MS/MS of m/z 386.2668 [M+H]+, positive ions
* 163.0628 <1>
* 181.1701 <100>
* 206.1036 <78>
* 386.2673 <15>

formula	C20H31N7O
groups	secondary amine; tertiary amine; urea; piperazine; pyrimidine
smiles	O=C(Nc1cnc(N2CCNCC2)nc1)N1CCN(C2CC3CCC2C3)CC1
name	4-{bicyclo[2.2.1]heptan-2-yl}-N-[2-(piperazin-1-yl)pyrimidin-5-yl]piperazine-1-carboxamide
instrument	Bruker timsTOF Pro 2
collision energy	20 eV
ccs	203.2
